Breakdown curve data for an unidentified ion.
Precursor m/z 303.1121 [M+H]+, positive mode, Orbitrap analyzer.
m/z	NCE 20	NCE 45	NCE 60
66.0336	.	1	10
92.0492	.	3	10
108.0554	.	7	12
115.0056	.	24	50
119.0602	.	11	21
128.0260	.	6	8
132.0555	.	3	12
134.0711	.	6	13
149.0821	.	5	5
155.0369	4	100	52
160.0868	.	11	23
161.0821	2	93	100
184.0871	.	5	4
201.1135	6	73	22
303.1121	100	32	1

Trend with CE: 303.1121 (C14H16ClN6+) dominant early, 161.0821 (C8H9N4+) dominant late.
Question: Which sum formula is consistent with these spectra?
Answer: C14H15ClN6
Question: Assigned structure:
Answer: Cc1cc(N2CC(Cn3cc(Cl)cn3)C2)n2nccc2n1
